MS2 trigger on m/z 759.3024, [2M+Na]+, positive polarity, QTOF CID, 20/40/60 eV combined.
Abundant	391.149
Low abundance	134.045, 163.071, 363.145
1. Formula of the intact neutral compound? C16H19F3N6O
2. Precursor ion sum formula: C32H38F6N12NaO2+
3. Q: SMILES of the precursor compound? Cc1cc(C(F)(F)F)ccc1CN1CCN(C(=O)Cn2cnnn2)CC1
